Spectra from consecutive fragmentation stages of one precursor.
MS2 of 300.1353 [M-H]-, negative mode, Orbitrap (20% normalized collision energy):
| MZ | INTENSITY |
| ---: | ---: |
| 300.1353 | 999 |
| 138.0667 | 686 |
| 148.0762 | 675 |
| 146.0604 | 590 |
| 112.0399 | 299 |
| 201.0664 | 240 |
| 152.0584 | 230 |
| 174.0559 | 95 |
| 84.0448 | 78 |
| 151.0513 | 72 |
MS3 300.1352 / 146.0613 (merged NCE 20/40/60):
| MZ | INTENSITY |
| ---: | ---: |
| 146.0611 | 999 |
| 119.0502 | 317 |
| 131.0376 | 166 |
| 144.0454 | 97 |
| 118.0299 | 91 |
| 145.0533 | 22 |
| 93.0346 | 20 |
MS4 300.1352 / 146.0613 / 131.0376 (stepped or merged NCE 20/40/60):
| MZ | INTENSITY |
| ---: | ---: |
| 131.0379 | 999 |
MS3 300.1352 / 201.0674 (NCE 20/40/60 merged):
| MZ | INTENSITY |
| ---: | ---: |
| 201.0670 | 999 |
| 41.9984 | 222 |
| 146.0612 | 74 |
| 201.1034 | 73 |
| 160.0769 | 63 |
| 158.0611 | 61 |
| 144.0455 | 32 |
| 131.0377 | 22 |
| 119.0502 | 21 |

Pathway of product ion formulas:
C16H18N3O3-, minus C7H10N2O2 gives C9H8NO-, minus CH3 gives C8H5NO-
Write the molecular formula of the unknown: C16H19N3O3
In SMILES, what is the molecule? CCc1onc(C)c1NC(=O)N1CCc2ccc(O)cc2C1
